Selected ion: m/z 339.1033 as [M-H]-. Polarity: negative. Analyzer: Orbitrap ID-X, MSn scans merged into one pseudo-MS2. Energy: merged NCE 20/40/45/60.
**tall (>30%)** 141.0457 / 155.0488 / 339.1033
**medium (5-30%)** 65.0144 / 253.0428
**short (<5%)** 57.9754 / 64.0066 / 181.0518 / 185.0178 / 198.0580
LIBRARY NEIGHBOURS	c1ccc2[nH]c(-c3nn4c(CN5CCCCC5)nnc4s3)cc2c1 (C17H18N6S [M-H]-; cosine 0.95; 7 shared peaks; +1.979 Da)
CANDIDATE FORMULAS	C16H16N6OS (-0.2 ppm), C7H20Cl2F2N8O (+0.2 ppm), C14H26FO2PS2 (+2.9 ppm); 42 CHNOPSFCl formulas within 5 ppm
FORMULA	C16H16N6OS
SMILES	c1ccc2c(-c3nn4c(CN5CCOCC5)nnc4s3)c[nH]c2c1
